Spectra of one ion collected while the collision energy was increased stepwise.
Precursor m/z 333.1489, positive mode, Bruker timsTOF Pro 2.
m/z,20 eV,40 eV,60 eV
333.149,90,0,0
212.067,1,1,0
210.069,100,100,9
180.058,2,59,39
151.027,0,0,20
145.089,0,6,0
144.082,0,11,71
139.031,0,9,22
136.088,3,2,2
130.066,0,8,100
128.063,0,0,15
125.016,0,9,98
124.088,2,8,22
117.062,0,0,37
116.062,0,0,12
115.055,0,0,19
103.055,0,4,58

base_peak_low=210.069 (C11H13ClNO+); base_peak_high=130.066 (C9H8N+)
Precursor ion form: [M+H]+. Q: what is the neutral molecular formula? C17H21ClN4O. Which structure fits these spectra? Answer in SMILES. Cn1c(CN2CCOC(c3ccccc3Cl)C2)nnc1C1CC1.
